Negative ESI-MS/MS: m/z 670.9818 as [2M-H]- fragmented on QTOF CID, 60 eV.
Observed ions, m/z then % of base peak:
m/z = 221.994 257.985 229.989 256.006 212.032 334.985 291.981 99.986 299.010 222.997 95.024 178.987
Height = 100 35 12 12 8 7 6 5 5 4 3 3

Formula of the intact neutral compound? C12H8ClF3N2O2S. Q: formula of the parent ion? C24H15Cl2F6N4O4S2-. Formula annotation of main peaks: 99.986 C3H2NOS-. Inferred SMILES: O=C(NCc1csc(=O)[nH]1)c1ccc(C(F)(F)F)cc1Cl.
